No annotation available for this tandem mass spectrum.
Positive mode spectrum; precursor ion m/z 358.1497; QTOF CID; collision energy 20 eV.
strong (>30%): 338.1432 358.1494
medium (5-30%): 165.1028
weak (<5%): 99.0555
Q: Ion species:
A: [M+H]+
Q: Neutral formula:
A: C15H18F3N5O2
Q: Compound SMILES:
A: Cc1nnc(CC2CCC(NC(=O)c3cc(C(F)(F)F)nn3C)C2)o1
